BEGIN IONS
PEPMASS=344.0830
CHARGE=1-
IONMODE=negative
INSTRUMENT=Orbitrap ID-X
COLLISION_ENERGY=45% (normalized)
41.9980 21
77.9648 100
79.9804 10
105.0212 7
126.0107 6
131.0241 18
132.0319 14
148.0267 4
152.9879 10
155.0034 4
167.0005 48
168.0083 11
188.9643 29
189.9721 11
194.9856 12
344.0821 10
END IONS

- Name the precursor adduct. [M-H]-
- What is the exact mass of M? 345.0914
- For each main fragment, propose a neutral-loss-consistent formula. 189.9721 C6H5ClNO2S-; 167.0005 C7H4ClN2O-; 152.9879 C6H3NO2S-; 132.0319 C7H4N2O-; 131.0241 C7H3N2O-; 79.9804 H2NO2S-; 77.9648 NO2S-; 41.9980 CNO-
- What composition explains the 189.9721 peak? C6H5ClNO2S-
- Telltale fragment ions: 41.9980 = cyanate
- Molecular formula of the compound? C14H20ClN3O3S
- Double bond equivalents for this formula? 6
- Identify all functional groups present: amide; sulfonamide; benzene ring; piperidine; aryl chloride
- In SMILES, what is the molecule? CC1CCCC(C)N1NC(=O)c1ccc(Cl)c(S(N)(=O)=O)c1
- Known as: clopamide
